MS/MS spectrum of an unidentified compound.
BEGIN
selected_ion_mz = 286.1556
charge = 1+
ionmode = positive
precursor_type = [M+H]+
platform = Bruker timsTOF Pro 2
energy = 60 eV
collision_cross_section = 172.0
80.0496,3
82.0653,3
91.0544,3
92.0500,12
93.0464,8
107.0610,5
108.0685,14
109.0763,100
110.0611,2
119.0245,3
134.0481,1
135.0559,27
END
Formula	C16H19N3O2
Groups	alcohol, urea, benzene ring, pyridine
Smiles	Cc1cnccc1NC(=O)NCC(O)Cc1ccccc1
